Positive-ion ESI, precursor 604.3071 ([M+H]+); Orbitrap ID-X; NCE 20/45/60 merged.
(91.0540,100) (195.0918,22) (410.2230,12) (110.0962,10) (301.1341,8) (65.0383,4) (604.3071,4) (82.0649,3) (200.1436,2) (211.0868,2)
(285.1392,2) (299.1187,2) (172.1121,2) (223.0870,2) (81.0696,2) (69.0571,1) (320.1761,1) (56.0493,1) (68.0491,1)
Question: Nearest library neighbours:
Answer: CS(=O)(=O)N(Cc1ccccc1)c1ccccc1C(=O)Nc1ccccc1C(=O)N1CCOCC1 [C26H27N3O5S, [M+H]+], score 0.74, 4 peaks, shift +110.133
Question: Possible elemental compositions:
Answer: C40H37N5O (0.0 ppm), C25H51Cl2N5O5S (+1.7 ppm), C28H40F2N9O2P (-2.1 ppm); 184 CHNOPSFCl formulas within 5 ppm
Question: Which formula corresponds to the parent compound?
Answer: C40H37N5O
Question: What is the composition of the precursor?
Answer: C40H38N5O+
Question: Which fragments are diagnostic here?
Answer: 91.0540 = benzyl/tropylium
Question: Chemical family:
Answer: Benzimidazoles / Phenylbenzimidazoles
Question: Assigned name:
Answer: Deltarasin
Question: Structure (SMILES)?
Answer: c1ccc(Cn2c(-c3ccc(OCC(C4CCNCC4)n4c(-c5ccccc5)nc5ccccc54)cc3)nc3ccccc32)cc1
